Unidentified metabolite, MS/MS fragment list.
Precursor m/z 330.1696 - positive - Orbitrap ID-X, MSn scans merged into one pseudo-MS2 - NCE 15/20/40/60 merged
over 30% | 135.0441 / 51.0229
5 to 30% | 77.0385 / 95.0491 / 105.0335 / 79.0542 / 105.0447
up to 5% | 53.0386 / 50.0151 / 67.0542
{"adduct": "[M+H]+", "formula": "C19H23NO4", "smiles": "CCC(CO)NCc1ccc(OCc2ccc3c(c2)OCO3)cc1"}
